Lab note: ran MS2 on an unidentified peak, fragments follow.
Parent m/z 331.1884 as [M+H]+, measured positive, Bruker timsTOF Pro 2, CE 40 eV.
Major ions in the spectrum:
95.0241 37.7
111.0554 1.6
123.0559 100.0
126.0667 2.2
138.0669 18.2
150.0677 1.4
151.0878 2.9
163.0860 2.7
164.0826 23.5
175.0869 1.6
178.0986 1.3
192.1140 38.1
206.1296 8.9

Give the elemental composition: C16H22N6O2. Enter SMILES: C1C(NC(=O)c2cnn(CC)c2)CCCN1c1nccn(C)c1=O.
